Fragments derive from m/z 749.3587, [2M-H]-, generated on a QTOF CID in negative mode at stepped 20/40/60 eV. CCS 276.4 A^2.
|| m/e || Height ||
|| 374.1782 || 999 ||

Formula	C24H25NO3
Precursor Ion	C48H49N2O6-
Fragments	374.1782 C24H24NO3-
